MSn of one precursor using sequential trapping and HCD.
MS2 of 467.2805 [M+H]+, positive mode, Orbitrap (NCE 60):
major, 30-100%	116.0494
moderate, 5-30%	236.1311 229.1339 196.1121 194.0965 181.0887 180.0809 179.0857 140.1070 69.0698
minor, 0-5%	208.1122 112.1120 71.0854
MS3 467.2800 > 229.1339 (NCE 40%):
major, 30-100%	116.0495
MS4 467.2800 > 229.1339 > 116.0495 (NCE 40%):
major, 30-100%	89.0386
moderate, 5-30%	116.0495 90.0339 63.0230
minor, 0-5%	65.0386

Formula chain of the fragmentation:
C30H35N4O+ -(C16H18N2)-> C14H17N2O+ -(C6H11NO)-> C8H6N+
So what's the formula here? C30H34N4O. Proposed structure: N#Cc1ccc(CNC(=O)CCCCCN2CCN(c3ccccc3-c3ccccc3)CC2)cc1.
